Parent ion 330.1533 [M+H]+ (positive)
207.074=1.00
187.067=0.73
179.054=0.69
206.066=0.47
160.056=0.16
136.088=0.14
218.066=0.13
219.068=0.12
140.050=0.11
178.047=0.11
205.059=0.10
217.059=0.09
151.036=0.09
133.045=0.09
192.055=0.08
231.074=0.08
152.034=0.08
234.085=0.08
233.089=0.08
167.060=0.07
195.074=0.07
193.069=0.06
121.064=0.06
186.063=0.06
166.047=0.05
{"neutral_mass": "329.1452", "candidate_formulas": "C17H17F2N5 (+2.5 ppm), C10H20N9O2P (-5.3 ppm), C11H22ClF2N5O2 (+9.2 ppm); 41 CHNOPSFCl formulas within 10 ppm", "formula": "C17H17F2N5", "fragments": "207.074 C11H9F2N2+, 206.066 C11H8F2N2+, 187.067 C11H8FN2+, 179.054 C10H7F2N+, 160.056 C10H7FN+", "groups": "benzene ring, pyridine, pyrrolidine, aryl fluoride", "smiles": "c12ccc(F)c(F)c1nc(C)cc2N1CCCC1c1nncn1C", "instrument": "Bruker timsTOF Pro 2", "collision_energy": "60 eV", "ccs": "172.2"}
